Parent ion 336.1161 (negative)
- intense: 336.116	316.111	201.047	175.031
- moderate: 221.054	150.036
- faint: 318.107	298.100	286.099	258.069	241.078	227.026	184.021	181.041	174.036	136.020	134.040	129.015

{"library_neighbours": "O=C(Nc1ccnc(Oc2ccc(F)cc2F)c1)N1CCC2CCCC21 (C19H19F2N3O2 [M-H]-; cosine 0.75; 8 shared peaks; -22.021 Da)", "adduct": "[M-H]-", "neutral_mass": "337.1238", "candidate_formulas": "C12H16FN9S (+0.1 ppm), C16H17F2N3O3 (-1.3 ppm), C11H18ClF2N7O (+1.3 ppm), C12H13F2N9O (+6.7 ppm), C10H23F3N3O2PS (+9.8 ppm); 62 CHNOPSFCl formulas within 10 ppm", "formula": "C16H17F2N3O3", "fragments": "316.111 C16H15FN3O3-, 221.054 C11H7F2N2O-, 201.047 C11H6FN2O-", "name": "1-[2-(2,4-difluorophenoxy)pyridin-4-yl]-3-[(2R)-1-hydroxypropan-2-yl]-3-methylurea", "smiles": "CC(CO)N(C)C(=O)Nc1ccnc(Oc2ccc(F)cc2F)c1", "instrument": "Bruker timsTOF Pro 2", "collision_energy": "stepped 20/40/60 eV", "ccs": "182.1"}
